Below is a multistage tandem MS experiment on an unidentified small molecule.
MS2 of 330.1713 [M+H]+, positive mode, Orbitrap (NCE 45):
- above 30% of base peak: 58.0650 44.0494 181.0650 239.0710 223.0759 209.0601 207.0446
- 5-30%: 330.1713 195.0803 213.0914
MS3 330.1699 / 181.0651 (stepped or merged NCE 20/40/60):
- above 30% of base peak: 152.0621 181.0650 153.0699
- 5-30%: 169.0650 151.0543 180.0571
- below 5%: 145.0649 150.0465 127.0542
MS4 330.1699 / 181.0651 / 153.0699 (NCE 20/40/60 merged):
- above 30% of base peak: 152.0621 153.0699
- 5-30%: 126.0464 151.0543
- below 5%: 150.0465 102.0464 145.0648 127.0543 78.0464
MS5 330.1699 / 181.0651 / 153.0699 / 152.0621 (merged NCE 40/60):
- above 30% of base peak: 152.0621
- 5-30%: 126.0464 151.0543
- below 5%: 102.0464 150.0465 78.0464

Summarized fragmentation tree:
C19H24NO4+, minus C6H15NO3 gives C13H9O+, minus CO gives C12H9+, minus H gives C12H8+
Assigned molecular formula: C19H23NO4
Compound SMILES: COc1ccc2c(c1O)C13CCN(C)C(C2)C1C=C(OC)C(=O)C3
Name: Sinomenine
